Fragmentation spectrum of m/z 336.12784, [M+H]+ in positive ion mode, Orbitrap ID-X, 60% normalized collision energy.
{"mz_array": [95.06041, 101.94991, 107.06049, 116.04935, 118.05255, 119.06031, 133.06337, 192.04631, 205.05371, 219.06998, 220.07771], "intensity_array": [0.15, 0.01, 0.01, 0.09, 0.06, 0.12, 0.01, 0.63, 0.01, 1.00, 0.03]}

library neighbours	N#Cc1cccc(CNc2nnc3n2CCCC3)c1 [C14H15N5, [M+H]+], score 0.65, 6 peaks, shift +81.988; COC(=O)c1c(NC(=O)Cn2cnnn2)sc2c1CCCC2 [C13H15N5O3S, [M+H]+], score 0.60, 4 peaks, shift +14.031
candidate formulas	C18H17N5S (+0.3 ppm), C19H23Cl2N (-0.6 ppm), C14H22FNO5S (+0.9 ppm), C7H20ClF2N9S (-4.0 ppm); 29 CHNOPSFCl formulas within 5 ppm
formula	C18H17N5S
fragments	220.07771 C10H12N4S+, 219.06998 C10H11N4S+, 192.04631 C8H8N4S+, 116.04935 C8H6N+
smiles	CCn1c(SCc2ccccc2C#N)nnc1-c1ccc(N)cc1
